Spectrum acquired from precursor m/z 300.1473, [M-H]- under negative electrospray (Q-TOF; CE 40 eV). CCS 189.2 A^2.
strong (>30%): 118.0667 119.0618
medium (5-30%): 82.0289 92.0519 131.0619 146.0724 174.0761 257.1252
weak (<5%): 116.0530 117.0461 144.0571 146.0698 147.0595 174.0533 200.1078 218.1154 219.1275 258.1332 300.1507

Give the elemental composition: C15H19N5O2
Write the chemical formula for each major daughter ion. 144.0571 C8H6N3-; 118.0667 C8H8N-; 116.0530 C8H6N-; 92.0519 C6H6N-; 82.0289 C4H4NO-
Structure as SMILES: O=C(Nc1ccc(Cc2nnn[nH]2)cc1)C1(O)CCCCC1
